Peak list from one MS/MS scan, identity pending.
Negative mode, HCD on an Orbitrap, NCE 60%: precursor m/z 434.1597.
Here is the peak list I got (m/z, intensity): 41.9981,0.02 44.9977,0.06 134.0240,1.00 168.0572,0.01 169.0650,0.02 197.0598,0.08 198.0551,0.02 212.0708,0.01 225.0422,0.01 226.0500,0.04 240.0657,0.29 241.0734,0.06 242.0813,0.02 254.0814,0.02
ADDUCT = [M+HCOO]-
NEUTRAL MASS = 389.1627
FORMULA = C24H23NO4
SMILES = c1cccc(C(=O)C(CC)Oc2cccc(NC(=O)c3cccc(OC)c3)c2)c1
